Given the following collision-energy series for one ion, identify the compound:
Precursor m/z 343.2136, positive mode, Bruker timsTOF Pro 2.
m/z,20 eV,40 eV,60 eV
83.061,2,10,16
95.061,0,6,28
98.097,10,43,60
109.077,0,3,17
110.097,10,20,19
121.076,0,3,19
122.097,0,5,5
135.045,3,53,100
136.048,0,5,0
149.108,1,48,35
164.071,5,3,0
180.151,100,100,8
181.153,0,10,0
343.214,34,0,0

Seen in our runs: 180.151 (C10H18N3+) tops the low-energy scan, 135.045 (C8H7O2+) tops the high-energy scan.
- Precursor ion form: [M+H]+
- Dominant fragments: 180.151 C10H18N3+; 149.108 C9H13N2+; 135.045 C8H7O2+; 121.076 C7H9N2+; 110.097 C7H12N+; 109.077 C6H9N2+; 98.097 C6H12N+; 95.061 C5H7N2+
- Which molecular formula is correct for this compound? C19H26N4O2
- Predicted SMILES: n1(C)cncc1C1C(CNCc2cccc3c2OCO3)CCCN1C
